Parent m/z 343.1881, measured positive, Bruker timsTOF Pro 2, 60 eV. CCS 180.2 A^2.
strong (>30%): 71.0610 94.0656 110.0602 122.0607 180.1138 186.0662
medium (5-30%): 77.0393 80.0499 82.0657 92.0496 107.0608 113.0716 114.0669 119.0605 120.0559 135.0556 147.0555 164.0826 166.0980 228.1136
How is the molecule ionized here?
[M+H]+
Determine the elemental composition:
C17H22N6O2
In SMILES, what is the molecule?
CN(C)c1nc(O)cc(C2CCN(c3nccn(C4CC4)c3=O)C2)n1
Identify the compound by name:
1-cyclopropyl-3-{3-[2-(dimethylamino)-6-hydroxypyrimidin-4-yl]pyrrolidin-1-yl}-1,2-dihydropyrazin-2-one
